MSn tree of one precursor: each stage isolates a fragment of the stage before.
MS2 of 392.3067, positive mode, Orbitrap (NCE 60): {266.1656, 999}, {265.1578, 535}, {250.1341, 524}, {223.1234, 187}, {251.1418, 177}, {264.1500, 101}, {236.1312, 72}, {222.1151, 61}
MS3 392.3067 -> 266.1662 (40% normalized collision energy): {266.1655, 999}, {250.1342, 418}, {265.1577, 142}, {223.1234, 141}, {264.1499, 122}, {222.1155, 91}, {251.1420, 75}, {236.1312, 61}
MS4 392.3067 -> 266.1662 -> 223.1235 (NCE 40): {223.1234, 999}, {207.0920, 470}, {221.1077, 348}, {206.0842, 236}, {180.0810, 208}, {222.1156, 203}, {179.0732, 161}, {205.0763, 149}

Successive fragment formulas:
C26H38N3+ -(C9H18)-> C17H20N3+ -(C2H5N)-> C15H15N2+
1. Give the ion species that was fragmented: [M]+
2. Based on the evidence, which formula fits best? C26H38N3+
3. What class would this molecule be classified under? Quinolines and derivatives / Benzoquinolines
4. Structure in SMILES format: CCCCCCCCC[n+]1c2cc(N(C)C)ccc2cc2ccc(N(C)C)cc21
